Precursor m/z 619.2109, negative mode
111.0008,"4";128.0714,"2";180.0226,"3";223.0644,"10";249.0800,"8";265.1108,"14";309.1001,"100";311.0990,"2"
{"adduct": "[2M-H]-", "formula": "C15H19ClN2O3", "precursor_ion": "C30H37Cl2N4O6-", "smiles": "O=C(O)CCCN1CCN(C(=O)c2cccc(Cl)c2)CC1", "instrument": "Bruker timsTOF Pro 2", "collision_energy": "60 eV", "ccs": "243.9"}
